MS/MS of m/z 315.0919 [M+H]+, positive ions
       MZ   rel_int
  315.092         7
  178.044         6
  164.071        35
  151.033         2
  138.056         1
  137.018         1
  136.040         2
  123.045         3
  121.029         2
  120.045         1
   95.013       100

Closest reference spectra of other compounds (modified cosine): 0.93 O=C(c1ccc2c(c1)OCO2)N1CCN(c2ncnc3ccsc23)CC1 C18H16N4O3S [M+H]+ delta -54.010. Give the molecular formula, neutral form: C15H14N4O2S. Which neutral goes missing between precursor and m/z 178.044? C7H7NO2. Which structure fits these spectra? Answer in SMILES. O=C(c1ccoc1)N1CCN(c2nc3cccnc3s2)CC1. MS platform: Bruker timsTOF Pro 2. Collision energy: 40 eV. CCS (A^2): 176.2.
